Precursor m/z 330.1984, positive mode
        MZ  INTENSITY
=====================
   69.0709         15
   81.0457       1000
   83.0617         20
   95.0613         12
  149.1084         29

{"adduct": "[M+H]+", "candidate_formulas": "C10H27N5O7 (+0.2 ppm), C19H24FN3O (+2.4 ppm), C9H22F3N9O (+3.6 ppm), C22H23N3 (+5.9 ppm); 25 CHNOPSFCl formulas within 10 ppm", "formula": "C19H24FN3O", "smiles": "OC1CC(c2cccc(F)c2)N(Cc2ccn(C3CCCC3)n2)C1", "name": "1-[(1-cyclopentyl-1H-pyrazol-3-yl)methyl]-5-(3-fluorophenyl)pyrrolidin-3-ol", "instrument": "Bruker timsTOF Pro 2", "collision_energy": "60 eV", "ccs": "178.6"}
